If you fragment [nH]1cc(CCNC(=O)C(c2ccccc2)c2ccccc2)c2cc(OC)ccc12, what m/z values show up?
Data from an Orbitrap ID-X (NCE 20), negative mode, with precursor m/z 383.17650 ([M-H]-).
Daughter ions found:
167.08516, 100 "C13H11-" | 383.17401, 26 "C25H23N2O2-" | 41.99792, 24 "CNO-" | 215.08087, 14 "C12H11N2O2-" | 189.10179, 9 "C11H13N2O-" | 368.15088, 4 "C24H20N2O2-"
